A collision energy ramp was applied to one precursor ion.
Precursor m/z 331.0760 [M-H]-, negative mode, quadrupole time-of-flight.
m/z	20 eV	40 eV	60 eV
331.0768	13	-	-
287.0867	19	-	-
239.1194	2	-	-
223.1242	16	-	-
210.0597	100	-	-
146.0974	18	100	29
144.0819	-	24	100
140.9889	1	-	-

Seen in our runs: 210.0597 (C10H12NO2S-) tops the low-energy scan, 144.0819 (C10H10N-) tops the high-energy scan.
FRAGMENTS: 287.0867 C15H15N2O2S-; 210.0597 C10H12NO2S-; 146.0974 C10H12N-; 144.0819 C10H10N-
FORMULA: C16H16N2O4S
SMILES: Cc1cc2c(cc1C)N(S(=O)(=O)c1cc(C(=O)O)ccn1)CC2
